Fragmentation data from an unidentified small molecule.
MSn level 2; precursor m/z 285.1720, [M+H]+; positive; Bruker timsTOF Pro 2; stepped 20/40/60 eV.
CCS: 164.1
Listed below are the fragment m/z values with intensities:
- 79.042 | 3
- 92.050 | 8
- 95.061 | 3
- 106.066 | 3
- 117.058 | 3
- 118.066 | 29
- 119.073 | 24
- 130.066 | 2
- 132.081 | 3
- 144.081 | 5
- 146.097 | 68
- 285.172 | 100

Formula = C16H20N4O
Groups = amide, pyridine, pyrazole
Name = N-[2-(1H-pyrazol-4-yl)ethyl]-1-(pyridin-3-yl)cyclopentane-1-carboxamide
Smiles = O=C(NCCc1cn[nH]c1)C1(c2cccnc2)CCCC1
